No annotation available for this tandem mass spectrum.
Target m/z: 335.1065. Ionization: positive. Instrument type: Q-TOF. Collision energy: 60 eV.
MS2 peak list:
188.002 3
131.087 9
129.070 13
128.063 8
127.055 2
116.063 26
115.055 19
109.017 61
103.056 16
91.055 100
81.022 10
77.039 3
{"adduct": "[M+H]+", "formula": "C16H18N2O4S", "groups": "amide; benzene ring", "smiles": "CS(=O)(=O)Cc1nc(C(=O)NCC2(c3ccccc3)CC2)co1"}
